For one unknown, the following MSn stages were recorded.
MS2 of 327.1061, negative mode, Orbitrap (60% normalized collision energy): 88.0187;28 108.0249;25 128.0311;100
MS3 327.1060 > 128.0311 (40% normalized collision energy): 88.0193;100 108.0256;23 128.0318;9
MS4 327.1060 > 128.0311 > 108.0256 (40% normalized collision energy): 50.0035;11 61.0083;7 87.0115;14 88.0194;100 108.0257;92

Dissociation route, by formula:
C17H13F2N4O- -(C11H9N3O)-> C6H4F2N- -(FH)-> C6H3FN-
Question: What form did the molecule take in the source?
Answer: [M-H]-
Question: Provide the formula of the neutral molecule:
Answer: C17H14F2N4O
Question: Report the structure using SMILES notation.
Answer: Cn1ncc(NC(=O)Nc2ccc(F)cc2F)c1-c1ccccc1
